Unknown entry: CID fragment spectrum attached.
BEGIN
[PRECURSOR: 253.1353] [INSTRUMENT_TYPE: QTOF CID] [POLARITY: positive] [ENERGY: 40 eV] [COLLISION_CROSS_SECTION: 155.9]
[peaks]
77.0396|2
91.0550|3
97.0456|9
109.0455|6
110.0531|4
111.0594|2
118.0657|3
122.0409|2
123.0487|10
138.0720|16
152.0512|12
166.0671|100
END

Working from [M+H]+: M = 253.1353 - 1.0073 = 252.1280 Da.
12 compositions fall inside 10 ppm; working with C13H17FN2O2 (+2.4 ppm; RDBE 6).
Proposed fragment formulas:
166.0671 C9H9FNO+, loss of C4H9NO
152.0512 C8H7FNO+, loss of C5H11NO
138.0720 C8H9FN+, loss of C5H9NO2
123.0487 C7H6FN+, loss of C6H12NO2
109.0455 C7H6F+, loss of C6H12N2O2; fluorobenzyl
97.0456 C6H6F+, loss of C7H12N2O2
Fragment-to-structure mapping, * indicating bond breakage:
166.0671 *C(=O)c1ccc(N(C)C)cc1F
138.0720 *c1ccc(N(C)C)cc1F
97.0456 *c1ccc(*)c(F)c1
Everything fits CN(C)c1ccc(C(=O)NC2CC(O)C2)c(F)c1, a C13H17FN2O2 molecule.
